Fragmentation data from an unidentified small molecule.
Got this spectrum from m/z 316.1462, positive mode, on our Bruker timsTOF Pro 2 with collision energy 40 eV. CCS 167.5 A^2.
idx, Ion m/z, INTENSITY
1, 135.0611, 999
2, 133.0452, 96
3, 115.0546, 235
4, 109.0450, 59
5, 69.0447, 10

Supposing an [M+H]+ ion, M works out to 316.1462 - 1.0073 = 315.1389 Da.
Mass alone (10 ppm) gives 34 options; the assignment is C17H18FN3O2, error +2.0 ppm, RDBE 10.
Here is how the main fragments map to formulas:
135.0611 C9H8F+, loss of C8H11N3O2
133.0452 C9H6F+, loss of C8H13N3O2
115.0546 C9H7+, loss of C8H12FN3O2
109.0450 C7H6F+, loss of C10H13N3O2; fluorobenzyl
Structure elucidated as O=C(NC1CC(O)C1n1cccn1)C1(c2ccccc2F)CC1; its formula is C17H18FN3O2.
